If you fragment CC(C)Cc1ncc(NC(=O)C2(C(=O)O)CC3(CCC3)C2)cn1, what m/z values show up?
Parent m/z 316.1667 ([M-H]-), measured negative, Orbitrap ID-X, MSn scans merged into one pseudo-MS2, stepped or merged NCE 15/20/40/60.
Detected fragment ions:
[107.0489] 57 [C5H5N3-]; [150.1035] 100 [C8H12N3-]; [272.1764] 46 [C16H22N3O-]; [316.1665] 2 [C17H22N3O3-]
